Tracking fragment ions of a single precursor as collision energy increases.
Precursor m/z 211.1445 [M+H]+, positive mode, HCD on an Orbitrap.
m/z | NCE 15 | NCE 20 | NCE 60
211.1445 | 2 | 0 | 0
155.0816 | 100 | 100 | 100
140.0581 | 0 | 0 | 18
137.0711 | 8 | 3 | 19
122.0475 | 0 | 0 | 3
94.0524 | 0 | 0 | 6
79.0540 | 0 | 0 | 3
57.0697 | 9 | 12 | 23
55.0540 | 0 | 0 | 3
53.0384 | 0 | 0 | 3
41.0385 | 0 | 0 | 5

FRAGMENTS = 155.0816 C7H11N2O2+; 140.0581 C6H8N2O2+; 137.0711 C7H9N2O+; 57.0697 C4H9+
FORMULA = C11H18N2O2
NAME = 1-tert-butyl-5-(propan-2-yl)-1H-pyrazole-3-carboxylic acid
SMILES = CC(C)c1cc(C(=O)O)nn1C(C)(C)C
